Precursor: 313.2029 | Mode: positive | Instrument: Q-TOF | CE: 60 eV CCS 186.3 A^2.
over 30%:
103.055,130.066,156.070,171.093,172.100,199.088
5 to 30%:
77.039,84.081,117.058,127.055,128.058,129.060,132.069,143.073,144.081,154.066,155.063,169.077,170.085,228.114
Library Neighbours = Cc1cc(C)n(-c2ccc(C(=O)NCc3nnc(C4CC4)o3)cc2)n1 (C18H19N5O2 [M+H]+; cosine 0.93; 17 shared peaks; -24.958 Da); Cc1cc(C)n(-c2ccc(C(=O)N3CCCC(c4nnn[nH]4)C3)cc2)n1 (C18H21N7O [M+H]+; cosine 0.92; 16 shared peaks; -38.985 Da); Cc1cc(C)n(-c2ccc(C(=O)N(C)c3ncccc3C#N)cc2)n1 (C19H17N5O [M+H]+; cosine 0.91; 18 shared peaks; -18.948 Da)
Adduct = [M+H]+
Candidate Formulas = C10H26ClFN8 (+1.0 ppm), C18H24N4O (+2.0 ppm), C8H22F2N10O (+3.2 ppm), C14H30ClFN2O2 (-7.6 ppm); 20 CHNOPSFCl formulas within 10 ppm
Formula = C18H24N4O
Smiles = Cc1cc(C)n(-c2ccc(C(=O)N3CCNC(C)(C)C3)cc2)n1
